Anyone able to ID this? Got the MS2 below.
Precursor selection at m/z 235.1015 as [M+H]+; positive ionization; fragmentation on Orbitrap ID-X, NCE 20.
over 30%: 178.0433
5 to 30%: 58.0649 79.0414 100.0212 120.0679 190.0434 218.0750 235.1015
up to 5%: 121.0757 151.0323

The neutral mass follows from [M+H]+ as 235.1015 - 1.0073 = 234.0942 Da.
Against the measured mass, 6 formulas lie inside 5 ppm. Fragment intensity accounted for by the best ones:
C5H13F3N4O3 +1.1 ppm, 81%
C11H14N4S +1.3 ppm, 100%
C10H16ClFN2O +3.0 ppm, 82%
C9H16FN2O2P +3.8 ppm, 95%
Since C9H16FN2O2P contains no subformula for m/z 100.0212, and C11H14N4S yields C4H6NS+, the latter is preferred.
The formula C11H14N4S best accounts for the observed fragments, at +1.3 ppm and RDBE 7.
What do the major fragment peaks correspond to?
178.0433 C8H8N3S+, loss of C3H7N
120.0679 C7H8N2+, loss of C4H7N2S
100.0212 C4H6NS+, loss of C7H9N3
79.0414 C5H5N+, loss of C6H10N3S
58.0649 C3H8N+, loss of C8H7N3S
Fragment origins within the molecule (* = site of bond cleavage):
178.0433 *C(=S)NN=C(C)c1ccccn1
120.0679 *N=C(C)c1ccccn1
100.0212 *C(=S)N1CCC1
79.0414 *c1ccccn1
Assigned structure CC(=NNC(=S)N1CCC1)c1ccccn1; molecular formula C11H14N4S.
